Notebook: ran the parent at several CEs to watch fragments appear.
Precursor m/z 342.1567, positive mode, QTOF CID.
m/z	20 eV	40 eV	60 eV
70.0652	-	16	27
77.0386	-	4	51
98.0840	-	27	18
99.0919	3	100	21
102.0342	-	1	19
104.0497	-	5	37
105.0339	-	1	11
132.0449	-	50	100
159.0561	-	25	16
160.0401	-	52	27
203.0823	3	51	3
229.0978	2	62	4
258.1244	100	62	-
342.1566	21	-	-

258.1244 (C14H16N3O2+) is most intense at low collision energy but is overtaken by 132.0449 (C8H6NO+) at high collision energy.
Adduct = [M+H]+
Fragments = 258.1244 C14H16N3O2+, 229.0978 C13H13N2O2+, 203.0823 C11H11N2O2+, 160.0401 C9H6NO2+, 159.0561 C9H7N2O+, 132.0449 C8H6NO+, 104.0497 C7H6N+, 102.0342 C7H4N+
Formula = C17H19N5O3
Smiles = Cc1nc(CN2CCN(C(=O)Cc3noc4ccccc34)CC2)no1
Name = 2-(1,2-benzoxazol-3-yl)-1-{4-[(5-methyl-1,2,4-oxadiazol-3-yl)methyl]piperazin-1-yl}ethan-1-one
